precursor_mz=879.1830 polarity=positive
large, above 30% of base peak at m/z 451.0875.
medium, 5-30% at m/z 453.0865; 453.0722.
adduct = [2M+Na]+
neutral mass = 428.0977
formula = C20H20N4O3S2
instrument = Bruker timsTOF Pro 2
collision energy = 40 eV
ccs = 282.3
